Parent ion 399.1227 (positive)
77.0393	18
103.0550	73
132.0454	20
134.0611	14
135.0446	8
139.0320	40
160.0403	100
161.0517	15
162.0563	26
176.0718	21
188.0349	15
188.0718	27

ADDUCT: [M+H]+
CANDIDATE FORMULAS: C20H19ClN4O3 (+2.1 ppm), C15H17ClF2N8O (-7.0 ppm), C12H26ClF2N2O6P (-7.7 ppm); 186 CHNOPSFCl formulas within 10 ppm
FORMULA: C20H19ClN4O3
DIAGNOSTIC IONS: 77.0393 = phenyl
SMILES: Cc1c(C(=O)NC(C)c2cccc(Cl)c2)nnn1-c1ccc2c(c1)OCCO2
INSTRUMENT: Bruker timsTOF Pro 2
COLLISION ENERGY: 60 eV
CCS: 203.2
